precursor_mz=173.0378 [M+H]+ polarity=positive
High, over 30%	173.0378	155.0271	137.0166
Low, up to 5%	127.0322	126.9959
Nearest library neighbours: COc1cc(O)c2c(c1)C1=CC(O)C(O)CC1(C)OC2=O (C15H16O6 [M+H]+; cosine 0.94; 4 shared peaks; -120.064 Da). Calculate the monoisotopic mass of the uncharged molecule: 172.0306. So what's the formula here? C6H8N2O2S. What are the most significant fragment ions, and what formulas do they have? 155.0271 C6H7N2OS+, 137.0166 C6H5N2S+, 126.9959 C4H3N2OS+. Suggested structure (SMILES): CCNc1scnc1C(=O)O. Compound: 5-(ethylamino)-1,3-thiazole-4-carboxylic acid. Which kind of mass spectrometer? Orbitrap ID-X. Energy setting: NCE 20.
